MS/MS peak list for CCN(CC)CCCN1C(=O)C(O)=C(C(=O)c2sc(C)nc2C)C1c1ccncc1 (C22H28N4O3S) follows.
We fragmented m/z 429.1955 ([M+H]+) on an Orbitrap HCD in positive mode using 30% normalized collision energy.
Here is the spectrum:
112.112 3 C7H14N+
147.091 3 C9H11N2+
187.050 3 C10H7N2O2+
243.076 47 C13H11N2O3+
316.166 100 C17H22N3O3+
334.176 12
